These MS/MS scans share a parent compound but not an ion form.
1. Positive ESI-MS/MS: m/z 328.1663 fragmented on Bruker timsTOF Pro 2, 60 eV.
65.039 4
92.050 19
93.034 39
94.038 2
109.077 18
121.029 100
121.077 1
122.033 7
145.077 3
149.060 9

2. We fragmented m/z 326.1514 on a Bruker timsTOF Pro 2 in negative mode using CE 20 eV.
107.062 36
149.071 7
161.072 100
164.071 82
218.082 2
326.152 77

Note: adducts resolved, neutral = 327.1590 from 328.1663 as [M+H]+, 327.1587 from 326.1514 as [M-H]-.
1. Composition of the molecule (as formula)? C18H21N3O3
2. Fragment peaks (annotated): from the [M-H]- precursor, 164.071 C9H10NO2-, 161.072 C9H9N2O-, 149.071 C8H9N2O-, 107.062 C6H7N2-
3. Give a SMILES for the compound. CCOc1ccc(C(=O)NCCC(=O)Nc2ccc(C)cn2)cc1
